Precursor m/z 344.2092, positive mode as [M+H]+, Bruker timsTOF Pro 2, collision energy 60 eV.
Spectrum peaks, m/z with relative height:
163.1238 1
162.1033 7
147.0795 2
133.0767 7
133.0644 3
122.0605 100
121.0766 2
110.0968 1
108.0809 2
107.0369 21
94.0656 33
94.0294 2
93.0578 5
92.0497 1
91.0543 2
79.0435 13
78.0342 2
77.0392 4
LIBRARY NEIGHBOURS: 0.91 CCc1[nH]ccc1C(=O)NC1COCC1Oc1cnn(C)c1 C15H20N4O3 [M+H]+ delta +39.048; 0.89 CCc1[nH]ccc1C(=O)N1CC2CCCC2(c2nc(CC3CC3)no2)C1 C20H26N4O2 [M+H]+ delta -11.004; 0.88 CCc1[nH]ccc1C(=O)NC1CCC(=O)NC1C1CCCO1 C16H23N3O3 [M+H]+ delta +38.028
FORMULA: C18H25N5O2
PRECURSOR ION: C18H26N5O2+
FRAGMENTS: 162.1033 C9H12N3+, 133.0767 C8H9N2+, 122.0605 C7H8NO+, 94.0656 C6H8N+, 93.0578 C6H7N+, 79.0435 C5H5N+, 77.0392 C6H5+
RDBE: 9
SMILES: CCc1[nH]ccc1C(=O)N1CC(c2nc(COC)n[nH]2)C(C2CC2)C1
